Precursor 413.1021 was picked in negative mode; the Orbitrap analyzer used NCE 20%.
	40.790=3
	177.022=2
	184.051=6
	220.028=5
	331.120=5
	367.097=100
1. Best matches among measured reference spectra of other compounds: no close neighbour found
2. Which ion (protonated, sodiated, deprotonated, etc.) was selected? [M+HCOO]-
3. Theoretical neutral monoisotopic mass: 368.1040
4. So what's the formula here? C19H17ClN4O2
5. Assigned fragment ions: 367.097 C19H16ClN4O2-, 331.120 C19H15N4O2-, 184.051 C10H6N3O-
6. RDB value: 13
7. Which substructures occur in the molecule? amide, benzene ring, pyrazole, aryl chloride
8. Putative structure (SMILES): NC(=O)CC(NC(=O)c1cn[nH]c1-c1ccccc1Cl)c1ccccc1
